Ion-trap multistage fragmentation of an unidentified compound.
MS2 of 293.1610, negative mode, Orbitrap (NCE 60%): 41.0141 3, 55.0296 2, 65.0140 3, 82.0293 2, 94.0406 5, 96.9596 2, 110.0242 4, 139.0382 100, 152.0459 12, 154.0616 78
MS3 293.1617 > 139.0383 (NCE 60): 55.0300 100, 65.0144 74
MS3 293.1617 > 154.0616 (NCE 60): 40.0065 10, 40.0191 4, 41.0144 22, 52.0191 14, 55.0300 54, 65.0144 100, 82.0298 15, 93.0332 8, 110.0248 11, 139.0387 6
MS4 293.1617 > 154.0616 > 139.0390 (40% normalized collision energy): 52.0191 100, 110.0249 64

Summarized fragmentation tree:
C14H21N4O3- -(C9H16NO)-> C5H5N3O2-
C14H21N4O3- -(C8H13NO)-> C6H8N3O2- -(CH3)-> C5H5N3O2-
Q: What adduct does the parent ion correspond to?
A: [M-H]-
Q: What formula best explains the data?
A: C14H22N4O3
Q: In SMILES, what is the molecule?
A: c1c(C(=O)OC)nn(C)c1NC(=O)NCC1(C(C)C)CC1
Q: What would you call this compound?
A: methyl 1-methyl-5-[({[1-(propan-2-yl)cyclopropyl]methyl}carbamoyl)amino]-1H-pyrazole-3-carboxylate
